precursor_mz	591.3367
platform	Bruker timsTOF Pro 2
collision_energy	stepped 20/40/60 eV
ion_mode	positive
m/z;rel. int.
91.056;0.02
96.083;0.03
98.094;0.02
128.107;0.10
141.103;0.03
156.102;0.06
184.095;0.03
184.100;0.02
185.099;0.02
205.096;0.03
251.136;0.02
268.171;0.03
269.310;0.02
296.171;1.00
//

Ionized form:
[2M+H]+
Which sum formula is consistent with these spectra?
C13H21N5O3
What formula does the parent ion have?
C26H43N10O6+
Suggested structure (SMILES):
C1CCC(OC)C(=O)N(CC(=O)NCc2cnnn2C)C1
